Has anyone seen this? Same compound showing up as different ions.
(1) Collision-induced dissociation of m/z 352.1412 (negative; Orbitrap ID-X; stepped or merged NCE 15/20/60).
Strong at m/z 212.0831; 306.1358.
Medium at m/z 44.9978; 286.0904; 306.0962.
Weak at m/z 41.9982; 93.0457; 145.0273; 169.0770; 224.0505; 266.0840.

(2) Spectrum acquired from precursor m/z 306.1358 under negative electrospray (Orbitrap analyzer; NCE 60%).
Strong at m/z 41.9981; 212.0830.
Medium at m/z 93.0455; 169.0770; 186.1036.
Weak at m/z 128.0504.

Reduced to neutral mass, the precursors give 307.1430 from 352.1412 as [M+HCOO]-; 307.1431 from 306.1358 as [M-H]-.
Which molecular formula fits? C17H17N5O. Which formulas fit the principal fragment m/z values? from the [M-H]- precursor, 212.0830 C12H10N3O-, 186.1036 C11H12N3-, 169.0770 C11H9N2-, 93.0455 C5H5N2-, 41.9981 CNO-. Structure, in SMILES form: Cc1cnc(C(=O)Nc2cccc(-c3nc(C)c(C)[nH]3)c2)cn1.
